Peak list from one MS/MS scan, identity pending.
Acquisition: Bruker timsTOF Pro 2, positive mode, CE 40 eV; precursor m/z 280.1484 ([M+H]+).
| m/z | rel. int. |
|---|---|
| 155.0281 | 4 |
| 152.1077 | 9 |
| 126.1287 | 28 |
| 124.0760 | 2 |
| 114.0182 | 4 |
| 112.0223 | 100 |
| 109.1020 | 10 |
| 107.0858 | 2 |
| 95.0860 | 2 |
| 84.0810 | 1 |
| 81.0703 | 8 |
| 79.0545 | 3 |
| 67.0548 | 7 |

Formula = C14H21N3OS
Groups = urea; piperidine; thiazole
Smiles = CC(NC(=O)N1CCC2(CCC2)CC1)c1nccs1
